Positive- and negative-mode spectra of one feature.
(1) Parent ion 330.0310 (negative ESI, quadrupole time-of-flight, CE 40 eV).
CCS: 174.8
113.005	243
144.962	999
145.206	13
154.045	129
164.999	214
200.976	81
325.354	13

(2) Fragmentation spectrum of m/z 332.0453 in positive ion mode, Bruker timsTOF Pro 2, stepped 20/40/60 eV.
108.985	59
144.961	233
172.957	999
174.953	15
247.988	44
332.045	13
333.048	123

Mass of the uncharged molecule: 331.0383 from 330.0310 as [M-H]-, 331.0380 from 332.0453 as [M+H]+.
FORMULA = C14H15Cl2NO4
FRAGMENTS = from the [M-H]- precursor, 164.999 C8H4ClNO-, 144.962 C6H3Cl2-
SMILES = O=C(O)CN(C(=O)c1ccc(Cl)cc1Cl)C1CCOCC1
